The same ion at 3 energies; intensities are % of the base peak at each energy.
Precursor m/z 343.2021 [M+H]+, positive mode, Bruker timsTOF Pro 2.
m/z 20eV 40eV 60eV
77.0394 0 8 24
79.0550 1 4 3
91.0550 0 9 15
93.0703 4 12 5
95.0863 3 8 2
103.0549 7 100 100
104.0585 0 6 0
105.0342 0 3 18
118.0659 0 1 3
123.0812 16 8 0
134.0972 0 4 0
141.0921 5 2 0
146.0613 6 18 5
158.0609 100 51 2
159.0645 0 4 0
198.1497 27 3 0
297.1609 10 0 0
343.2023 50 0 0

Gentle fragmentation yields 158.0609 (C10H8NO+) as the main ion, while stronger fragmentation makes 103.0549 (C8H7+) the main ion.
1. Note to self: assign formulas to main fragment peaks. 297.1609 C18H21N2O2+; 198.1497 C11H20NO2+; 158.0609 C10H8NO+; 146.0613 C9H8NO+; 123.0812 C8H11O+; 103.0549 C8H7+; 93.0703 C7H9+; 91.0550 C7H7+
2. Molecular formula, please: C20H26N2O3
3. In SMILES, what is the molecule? CCOC1CC(NCc2ncc(-c3ccccc3)o2)C12CCOCC2
